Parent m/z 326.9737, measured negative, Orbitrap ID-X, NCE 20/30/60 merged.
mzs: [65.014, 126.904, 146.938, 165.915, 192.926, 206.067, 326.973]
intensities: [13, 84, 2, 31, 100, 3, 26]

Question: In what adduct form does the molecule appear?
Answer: [M-H]-
Question: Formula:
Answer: C10H9IN4O
Question: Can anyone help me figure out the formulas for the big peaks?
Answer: 192.926 C3H2IN2-, 126.904 I-, 65.014 C3HN2-
Question: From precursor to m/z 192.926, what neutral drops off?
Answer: C7H6N2O
Question: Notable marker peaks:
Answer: 126.904 = iodide
Question: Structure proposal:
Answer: O=C(NCc1ccccn1)c1[nH]ncc1I
Question: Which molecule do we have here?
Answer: 4-iodo-N-(2-pyridinylmethyl)-1H-pyrazole-3-carboxamide
